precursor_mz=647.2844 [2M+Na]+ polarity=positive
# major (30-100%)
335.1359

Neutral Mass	312.1474
Formula	C18H20N2O3
Instrument	Bruker timsTOF Pro 2
Collision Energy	20 eV
Ccs	246.2
